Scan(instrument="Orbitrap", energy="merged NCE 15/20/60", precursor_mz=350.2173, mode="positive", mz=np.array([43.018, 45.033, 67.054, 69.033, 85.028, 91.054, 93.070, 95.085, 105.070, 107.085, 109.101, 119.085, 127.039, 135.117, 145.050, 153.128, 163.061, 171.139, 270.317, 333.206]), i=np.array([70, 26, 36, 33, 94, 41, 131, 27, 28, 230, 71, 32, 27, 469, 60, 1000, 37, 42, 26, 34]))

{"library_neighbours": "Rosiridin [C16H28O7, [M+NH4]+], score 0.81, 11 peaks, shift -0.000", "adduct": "[M+NH4]+", "candidate_formulas": "C16H28O7 (-0.1 ppm), C10H21FN10O2 (+0.5 ppm), C17H27ClF2N2 (+1.2 ppm), C13H28F3N2O2P (-1.7 ppm), C17H24N4O3 (-4.1 ppm); 16 CHNOPSFCl formulas within 5 ppm", "formula": "C16H28O7", "rdbe": "3", "groups": "alcohol; glycoside", "smiles": "C1(OC2OC(CO)C(O)C(O)C2O)CC(C(C)C)=CCC1(C)O"}
